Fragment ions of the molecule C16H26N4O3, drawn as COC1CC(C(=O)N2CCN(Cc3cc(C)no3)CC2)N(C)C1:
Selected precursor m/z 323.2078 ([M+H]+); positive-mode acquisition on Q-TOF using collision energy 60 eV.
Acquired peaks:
67.043 (6), 80.050 (3), 82.066 (100), 114.092 (12)
